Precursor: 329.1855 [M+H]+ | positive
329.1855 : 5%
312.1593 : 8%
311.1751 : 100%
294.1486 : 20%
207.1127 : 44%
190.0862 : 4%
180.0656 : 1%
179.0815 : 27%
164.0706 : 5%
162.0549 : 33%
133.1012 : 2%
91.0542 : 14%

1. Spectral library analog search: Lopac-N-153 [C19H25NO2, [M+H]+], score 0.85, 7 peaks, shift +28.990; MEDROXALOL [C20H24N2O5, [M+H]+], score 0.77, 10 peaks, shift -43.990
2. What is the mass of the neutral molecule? 328.1787
3. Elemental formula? C19H24N2O3
4. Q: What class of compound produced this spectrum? Benzenoids > Benzene and substituted derivatives > Benzoic acids and derivatives
5. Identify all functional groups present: amide; phenol; alcohol; secondary amine; benzene ring
6. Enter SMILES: c1ccccc1CCC(C)NCC(O)c1ccc(O)c(C(N)=O)c1
7. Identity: labetalol
8. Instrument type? Orbitrap ID-X
9. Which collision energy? NCE 20
